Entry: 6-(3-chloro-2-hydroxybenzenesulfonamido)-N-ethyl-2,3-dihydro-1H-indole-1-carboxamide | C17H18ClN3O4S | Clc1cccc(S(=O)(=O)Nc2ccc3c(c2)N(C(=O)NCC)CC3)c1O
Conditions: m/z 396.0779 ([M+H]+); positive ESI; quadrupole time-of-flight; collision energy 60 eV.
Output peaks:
#1 161.071 ; intensité 30 [C9H9N2O+]
#2 143.061 ; intensité 53 [C9H7N2+]
#3 135.092 ; intensité 64 [C8H11N2+]
#4 134.084 ; intensité 35 [C8H10N2+]
#5 133.076 ; intensité 67 [C8H9N2+]
#6 132.069 ; intensité 6 [C8H8N2+]
#7 118.065 ; intensité 12 [C8H8N+]
#8 116.049 ; intensité 13 [C8H6N+]
#9 106.065 ; intensité 100 [C7H8N+]
#10 98.999 ; intensité 5 [C5H4Cl+]
#11 79.054 ; intensité 10
#12 77.038 ; intensité 6 [C6H5+]
Collision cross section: 181.4
